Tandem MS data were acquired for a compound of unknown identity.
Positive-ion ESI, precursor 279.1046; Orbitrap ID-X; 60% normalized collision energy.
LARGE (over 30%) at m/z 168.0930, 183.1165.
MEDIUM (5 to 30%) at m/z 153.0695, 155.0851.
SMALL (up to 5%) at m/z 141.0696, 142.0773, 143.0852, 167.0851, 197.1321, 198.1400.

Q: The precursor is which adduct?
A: [M+H]+
Q: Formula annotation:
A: C15H18O3S
Q: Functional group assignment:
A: sulfonic acid
Q: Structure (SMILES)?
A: Cc1cc(S(=O)(=O)O)c2c(C)ccc(C(C)C)cc1-2
Q: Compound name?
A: Gualenic acid
